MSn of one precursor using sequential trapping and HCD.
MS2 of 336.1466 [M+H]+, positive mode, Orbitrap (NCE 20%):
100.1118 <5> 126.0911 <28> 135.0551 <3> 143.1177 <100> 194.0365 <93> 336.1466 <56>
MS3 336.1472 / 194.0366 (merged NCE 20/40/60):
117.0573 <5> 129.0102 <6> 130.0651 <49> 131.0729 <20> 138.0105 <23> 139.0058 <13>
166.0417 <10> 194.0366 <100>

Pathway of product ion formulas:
C17H23ClN3O2+, minus C7H14N2O gives C10H9ClNO+
{"formula": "C17H22ClN3O2", "smiles": "CC1CCCN(C(=O)NC2CC(=O)N(c3ccc(Cl)cc3)C2)C1"}
